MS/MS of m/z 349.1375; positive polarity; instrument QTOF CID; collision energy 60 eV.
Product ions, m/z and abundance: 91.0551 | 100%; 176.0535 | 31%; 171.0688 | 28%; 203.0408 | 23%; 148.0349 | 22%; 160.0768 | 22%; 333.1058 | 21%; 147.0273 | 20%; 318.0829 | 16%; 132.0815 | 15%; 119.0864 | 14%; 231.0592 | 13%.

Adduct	[M+H]+
Neutral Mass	348.1296
Precursor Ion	C21H21N2OS+
Fragments	333.1058 C20H17N2OS+, 318.0829 C19H14N2OS+, 203.0408 C11H9NOS+, 119.0864 C9H11+, 91.0551 C7H7+
Diagnostic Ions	91.0551 = benzyl/tropylium
Formula	C21H20N2OS
Rdbe	13
Groups	lactam, benzene ring, thiazole
Name	1-methyl-5-[2-(2-phenylpropan-2-yl)-1,3-thiazol-4-yl]-2,3-dihydro-1H-indol-2-one
Smiles	CN1C(=O)Cc2cc(-c3csc(C(C)(C)c4ccccc4)n3)ccc21
